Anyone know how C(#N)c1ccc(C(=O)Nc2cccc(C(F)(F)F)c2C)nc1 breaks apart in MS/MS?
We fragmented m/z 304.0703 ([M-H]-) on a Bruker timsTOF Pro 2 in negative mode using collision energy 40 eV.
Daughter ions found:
m/z 76.020:2;103.030:100;160.020:21;180.025:22;180.033:5;200.033:48;246.045:3;246.050:6;249.063:7;266.054:8;286.059:25.
